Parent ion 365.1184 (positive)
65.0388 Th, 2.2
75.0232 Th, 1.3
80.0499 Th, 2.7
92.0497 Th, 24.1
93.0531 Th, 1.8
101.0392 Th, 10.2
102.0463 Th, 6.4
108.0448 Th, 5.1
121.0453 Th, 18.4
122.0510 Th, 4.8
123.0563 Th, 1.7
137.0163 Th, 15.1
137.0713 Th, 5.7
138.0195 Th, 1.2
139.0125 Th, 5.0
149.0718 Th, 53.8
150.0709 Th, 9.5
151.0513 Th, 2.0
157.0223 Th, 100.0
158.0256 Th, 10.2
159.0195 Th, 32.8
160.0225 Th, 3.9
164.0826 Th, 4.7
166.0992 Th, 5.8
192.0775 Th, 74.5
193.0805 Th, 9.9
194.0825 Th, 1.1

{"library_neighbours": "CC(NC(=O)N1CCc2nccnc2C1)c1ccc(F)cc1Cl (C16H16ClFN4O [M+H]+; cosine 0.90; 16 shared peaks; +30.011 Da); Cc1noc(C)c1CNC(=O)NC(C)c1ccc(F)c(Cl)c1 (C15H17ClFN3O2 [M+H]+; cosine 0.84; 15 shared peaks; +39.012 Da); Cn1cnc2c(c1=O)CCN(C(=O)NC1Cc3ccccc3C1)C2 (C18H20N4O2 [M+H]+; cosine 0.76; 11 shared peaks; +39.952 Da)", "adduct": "[M+H]+", "candidate_formulas": "C15H23ClFN2O3P (-2.1 ppm), C17H18ClFN4O2 (+2.4 ppm), C19H18F2O5 (-3.0 ppm); 124 CHNOPSFCl formulas within 10 ppm", "formula": "C17H18ClFN4O2", "fragments": "192.0775 C9H10N3O2+; 157.0223 C8H7ClF+; 150.0709 C9H9FN+; 137.0713 C7H9N2O+; 121.0453 C8H6F+; 108.0448 C6H6NO+", "smiles": "CC(NC(=O)N1CCc2c(ncn(C)c2=O)C1)c1ccc(F)cc1Cl", "instrument": "Bruker timsTOF Pro 2", "collision_energy": "40 eV", "ccs": "185.6"}
